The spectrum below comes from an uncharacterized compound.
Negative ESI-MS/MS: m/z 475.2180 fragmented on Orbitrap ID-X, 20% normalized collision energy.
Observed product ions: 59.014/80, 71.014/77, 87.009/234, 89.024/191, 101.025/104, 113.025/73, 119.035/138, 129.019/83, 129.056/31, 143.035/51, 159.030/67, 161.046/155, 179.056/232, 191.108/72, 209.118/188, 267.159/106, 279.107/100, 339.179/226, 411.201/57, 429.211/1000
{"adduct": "[M+HCOO]-", "neutral_mass": "430.2203", "precursor_ion": "C22H35O11-", "fragments": "429.211 C21H33O9-; 267.159 C15H23O4-; 209.118 C12H17O3-; 179.056 C6H11O6-; 161.046 C6H9O5-; 119.035 C4H7O4-; 89.024 C3H5O3-; 87.009 C3H3O3-", "neutral_losses": "CH2O2 (formic acid from the adduct) to 429.211", "diagnostic_ions": "59.014 = acetate or sugar cross-ring ion", "formula": "C21H34O9", "rdbe": "5", "class": "Lipids and lipid-like molecules > Prenol lipids > Terpene glycosides", "np_class": "Terpenoids > Sesquiterpenoids", "groups": "ketone, alcohol, glycoside", "smiles": "CC1=C2CC(O)(C(C)(C)O)C(OC3OC(CO)C(O)C(O)C3O)CC(C)C2CC1=O"}
